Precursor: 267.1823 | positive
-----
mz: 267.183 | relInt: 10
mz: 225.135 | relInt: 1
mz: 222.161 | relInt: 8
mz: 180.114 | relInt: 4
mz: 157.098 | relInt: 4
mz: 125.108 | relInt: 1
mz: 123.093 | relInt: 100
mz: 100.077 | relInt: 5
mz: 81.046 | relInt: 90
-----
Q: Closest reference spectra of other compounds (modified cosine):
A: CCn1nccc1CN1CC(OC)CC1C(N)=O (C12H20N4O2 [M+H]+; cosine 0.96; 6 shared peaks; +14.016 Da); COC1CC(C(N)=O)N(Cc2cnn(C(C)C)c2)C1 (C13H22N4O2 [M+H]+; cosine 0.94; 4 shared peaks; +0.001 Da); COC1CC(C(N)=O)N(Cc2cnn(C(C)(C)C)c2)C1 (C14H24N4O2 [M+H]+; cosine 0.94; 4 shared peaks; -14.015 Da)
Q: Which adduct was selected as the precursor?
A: [M+H]+
Q: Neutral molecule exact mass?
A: 266.1743
Q: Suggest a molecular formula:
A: C13H22N4O2
Q: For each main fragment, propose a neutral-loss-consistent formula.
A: 222.161 C12H20N3O+, 123.093 C7H11N2+, 81.046 C4H5N2+
Q: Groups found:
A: amide, methoxy, tertiary amine, pyrrolidine, pyrazole
Q: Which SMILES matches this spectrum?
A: O(C)C1CC(C(N)=O)N(Cc2ccnn2C(C)C)C1
Q: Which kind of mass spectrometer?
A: Bruker timsTOF Pro 2
Q: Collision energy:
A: stepped 20/40/60 eV
Q: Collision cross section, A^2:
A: 161.4
